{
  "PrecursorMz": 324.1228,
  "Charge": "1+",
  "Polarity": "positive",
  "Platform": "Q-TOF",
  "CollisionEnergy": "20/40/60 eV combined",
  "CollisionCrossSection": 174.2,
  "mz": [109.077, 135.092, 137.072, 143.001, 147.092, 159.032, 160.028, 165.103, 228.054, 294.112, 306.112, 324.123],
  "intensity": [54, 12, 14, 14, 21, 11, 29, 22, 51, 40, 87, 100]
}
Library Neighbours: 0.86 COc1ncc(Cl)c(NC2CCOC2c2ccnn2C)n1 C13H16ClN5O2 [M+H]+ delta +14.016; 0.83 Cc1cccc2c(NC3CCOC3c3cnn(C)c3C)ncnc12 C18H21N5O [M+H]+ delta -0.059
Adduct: [M+H]+
Neutral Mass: 323.1149
Formula: C14H18ClN5O2
Smiles: COc1ncc(Cl)c(NC2CCOC2c2cnn(C)c2C)n1
